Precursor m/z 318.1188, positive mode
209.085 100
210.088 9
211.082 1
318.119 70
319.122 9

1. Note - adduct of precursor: [M+H]+
2. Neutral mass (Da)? 317.1106
3. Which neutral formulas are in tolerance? C14H18ClF2N3O (+2.8 ppm), C15H11N9 (-7.0 ppm), C11H22ClF2N3OS (-7.9 ppm), C10H23NO8S (-9.2 ppm); 47 CHNOPSFCl formulas within 10 ppm
4. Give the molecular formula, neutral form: C14H18ClF2N3O
5. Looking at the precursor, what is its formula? C14H19ClF2N3O+
6. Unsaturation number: 6
7. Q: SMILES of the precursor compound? O=C(NCC(F)F)C1CCCCN1Cc1ncccc1Cl
8. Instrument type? Bruker timsTOF Pro 2
9. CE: 20 eV
10. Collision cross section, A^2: 168.3
